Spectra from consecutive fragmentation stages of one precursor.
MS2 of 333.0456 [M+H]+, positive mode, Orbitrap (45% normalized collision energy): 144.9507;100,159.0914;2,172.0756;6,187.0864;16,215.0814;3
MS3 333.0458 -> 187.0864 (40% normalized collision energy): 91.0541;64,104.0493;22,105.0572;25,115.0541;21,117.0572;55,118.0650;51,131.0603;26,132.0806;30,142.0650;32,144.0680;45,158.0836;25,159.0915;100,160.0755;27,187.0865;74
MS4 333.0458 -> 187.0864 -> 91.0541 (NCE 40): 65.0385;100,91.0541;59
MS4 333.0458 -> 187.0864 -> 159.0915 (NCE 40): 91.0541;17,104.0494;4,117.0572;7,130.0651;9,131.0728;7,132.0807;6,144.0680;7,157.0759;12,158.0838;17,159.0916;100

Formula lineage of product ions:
C16H14ClN2O2S+ -(C5H3ClOS)-> C11H11N2O+ -(C4H4N2O)-> C7H7+
C16H14ClN2O2S+ -(C5H3ClOS)-> C11H11N2O+ -(CO)-> C10H11N2+
Molecular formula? C16H13ClN2O2S. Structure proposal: Cc1coc(-c2cc(NC(=O)c3ccc(Cl)s3)ccc2C)n1.
